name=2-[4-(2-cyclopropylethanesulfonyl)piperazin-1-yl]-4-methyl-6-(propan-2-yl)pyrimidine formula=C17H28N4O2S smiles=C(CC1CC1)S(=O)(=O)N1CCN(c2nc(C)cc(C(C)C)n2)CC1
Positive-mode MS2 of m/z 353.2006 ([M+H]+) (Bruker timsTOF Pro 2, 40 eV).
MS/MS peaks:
[137.0952, 5]
[150.1027, 2]
[152.1190, 100]
[164.1189, 21]
[176.1187, 5]
[178.1347, 28]
[190.1346, 7]
[219.1615, 5]
[353.2004, 8]
